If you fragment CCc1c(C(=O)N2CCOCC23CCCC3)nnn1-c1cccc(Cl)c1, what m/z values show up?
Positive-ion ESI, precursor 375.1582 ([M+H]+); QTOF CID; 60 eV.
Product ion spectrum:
strong (>30%): 111.000 143.073 163.019 166.042 178.042
medium (5-30%): 79.054 81.070 115.054 117.059 128.050 130.065 138.011 142.066 179.039 191.013 206.037
CCS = 190.8
